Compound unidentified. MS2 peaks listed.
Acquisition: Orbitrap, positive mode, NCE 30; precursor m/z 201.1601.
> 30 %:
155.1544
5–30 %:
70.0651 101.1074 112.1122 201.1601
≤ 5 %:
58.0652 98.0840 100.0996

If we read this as [M+H]+, the neutral should be 201.1601 - 1.0073 = 200.1528 Da.
The 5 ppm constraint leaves C10H20N2O2 alone (+1.7 ppm, RDBE 2).
Product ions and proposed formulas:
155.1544 C9H19N2+, loss of formic acid (or H2O + CO) (CH2O2)
112.1122 C7H14N+, loss of C3H7NO2
101.1074 C5H13N2+, loss of C5H8O2
98.0840 C5H10N2+, loss of C5H11O2
70.0651 C4H8N+, loss of C6H13NO2
58.0652 C3H8N+, loss of C7H13NO2
Fragment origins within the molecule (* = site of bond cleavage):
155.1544 *C(C(C)C)N1CCN(C)CC1
101.1074 *N1CCN(C)CC1
98.0840 *N1CCN(C)CC1
Confirmed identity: 3-methyl-2-(4-methylpiperazin-1-yl)butanoic acid, C10H20N2O2, CC(C)C(C(=O)O)N1CCN(C)CC1
